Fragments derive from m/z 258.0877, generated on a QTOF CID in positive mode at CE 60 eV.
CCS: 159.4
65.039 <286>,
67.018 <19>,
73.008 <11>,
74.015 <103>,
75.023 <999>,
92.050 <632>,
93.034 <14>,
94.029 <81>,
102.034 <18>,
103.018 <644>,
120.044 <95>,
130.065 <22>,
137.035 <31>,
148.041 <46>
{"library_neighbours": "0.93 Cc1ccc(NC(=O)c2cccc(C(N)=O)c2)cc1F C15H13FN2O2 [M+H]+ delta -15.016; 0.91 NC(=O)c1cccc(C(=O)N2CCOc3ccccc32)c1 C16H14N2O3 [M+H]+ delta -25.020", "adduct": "[M+H]+", "neutral_mass": "257.0800", "formula": "C13H11N3O3", "fragments": "120.044 C7H6NO+; 103.018 C7H3O+; 92.050 C6H6N+; 75.023 C6H3+; 74.015 C6H2+", "smiles": "O=C(Nc1ncccc1O)c1cccc(C(N)=O)c1"}
